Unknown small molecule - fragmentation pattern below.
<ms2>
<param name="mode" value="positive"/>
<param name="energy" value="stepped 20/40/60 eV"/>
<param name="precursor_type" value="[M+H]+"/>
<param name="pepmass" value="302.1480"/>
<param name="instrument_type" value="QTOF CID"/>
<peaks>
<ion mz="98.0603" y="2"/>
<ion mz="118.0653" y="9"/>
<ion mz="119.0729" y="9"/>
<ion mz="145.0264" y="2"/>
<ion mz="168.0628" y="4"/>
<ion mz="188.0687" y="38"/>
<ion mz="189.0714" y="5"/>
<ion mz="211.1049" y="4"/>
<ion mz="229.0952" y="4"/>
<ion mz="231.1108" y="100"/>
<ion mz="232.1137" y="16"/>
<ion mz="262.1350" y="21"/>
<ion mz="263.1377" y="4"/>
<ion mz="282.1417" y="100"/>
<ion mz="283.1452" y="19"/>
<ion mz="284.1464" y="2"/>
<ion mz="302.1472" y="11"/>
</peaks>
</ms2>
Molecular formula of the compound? C14H18F3N3O. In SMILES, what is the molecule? CC(N)C(=O)N1CCN(c2ccc(C(F)(F)F)cc2)CC1.
